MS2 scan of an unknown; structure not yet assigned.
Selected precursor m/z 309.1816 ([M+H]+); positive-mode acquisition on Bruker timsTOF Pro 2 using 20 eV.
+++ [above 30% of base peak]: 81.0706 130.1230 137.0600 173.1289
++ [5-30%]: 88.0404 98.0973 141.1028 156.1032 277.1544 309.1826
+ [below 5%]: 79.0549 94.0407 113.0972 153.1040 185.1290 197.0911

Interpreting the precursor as [M+H]+ gives M = 309.1816 - 1.0073, i.e. 308.1743 Da.
Mass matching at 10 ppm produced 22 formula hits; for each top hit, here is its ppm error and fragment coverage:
C9H24N8O2S +0.1 ppm, 74%
C16H24N2O4 +2.3 ppm, 100%
C10H25N6O3P +5.7 ppm, 74%
C14H21FN6O -5.7 ppm, 92%
A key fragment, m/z 156.1032, matches C8H14NO2+ derived from C16H24N2O4 and has no counterpart in C14H21FN6O.
Of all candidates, C16H24N2O4 explains the product ions best (+2.3 ppm, RDBE 6).
Working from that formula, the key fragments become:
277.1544 C15H21N2O3+, loss of methanol (CH4O)
173.1289 C8H17N2O2+, loss of C8H8O2
141.1028 C7H13N2O+, loss of C9H12O3
137.0600 C8H9O2+, loss of C8H16N2O2
130.1230 C7H16NO+, loss of C9H9NO3
98.0973 C6H12N+, loss of C10H13NO4
81.0706 C6H9+, loss of C10H16N2O4
Fragment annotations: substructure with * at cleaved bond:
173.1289 *NC(=O)NCC1(COC)CCC1
137.0600 *Cc1ccc(O)c(OC)c1
130.1230 *NCC1(COC)CCC1
98.0973 *CC1(CN*)CCC1
These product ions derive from COCC1(CNC(=O)NCc2ccc(O)c(OC)c2)CCC1, molecular formula C16H24N2O4.
Isomers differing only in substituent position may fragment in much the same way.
